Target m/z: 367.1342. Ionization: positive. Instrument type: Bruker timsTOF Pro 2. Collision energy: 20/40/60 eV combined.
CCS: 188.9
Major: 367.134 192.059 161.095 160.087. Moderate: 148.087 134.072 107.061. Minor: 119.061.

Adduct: [M+H]+
Formula: C18H18N6OS
Name: 3-[({5,7-dimethylimidazo[1,2-a]pyrimidin-2-yl}methyl)sulfanyl]-5-(4-methoxyphenyl)-4H-1,2,4-triazole
Smiles: COc1ccc(-c2nnc(SCc3cn4c(C)cc(C)nc4n3)[nH]2)cc1
